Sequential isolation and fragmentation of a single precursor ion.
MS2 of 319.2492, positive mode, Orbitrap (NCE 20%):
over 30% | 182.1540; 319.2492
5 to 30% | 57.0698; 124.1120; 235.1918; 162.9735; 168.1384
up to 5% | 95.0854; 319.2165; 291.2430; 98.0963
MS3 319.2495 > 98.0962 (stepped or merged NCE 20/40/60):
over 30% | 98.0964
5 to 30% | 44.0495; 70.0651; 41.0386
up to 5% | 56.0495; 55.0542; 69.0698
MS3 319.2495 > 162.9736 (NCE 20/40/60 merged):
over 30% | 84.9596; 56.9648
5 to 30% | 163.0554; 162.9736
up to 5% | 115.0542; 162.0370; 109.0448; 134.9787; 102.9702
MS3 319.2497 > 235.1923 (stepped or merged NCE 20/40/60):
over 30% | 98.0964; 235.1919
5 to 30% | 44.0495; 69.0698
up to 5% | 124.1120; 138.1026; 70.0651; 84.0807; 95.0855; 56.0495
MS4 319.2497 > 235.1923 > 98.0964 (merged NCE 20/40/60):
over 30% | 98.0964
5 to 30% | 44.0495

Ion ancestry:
C18H31N4O+ -(C12H19N3O)-> C6H12N+
C18H31N4O+ -(C5H8O)-> C13H23N4+ -(C7H11N3)-> C6H12N+
Q: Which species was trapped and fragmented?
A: [M+H]+
Q: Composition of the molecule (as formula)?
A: C18H30N4O
Q: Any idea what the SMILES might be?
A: CC(C)(C)C(=O)N1CCCC(Cn2cc(C3CCCC3)nn2)C1
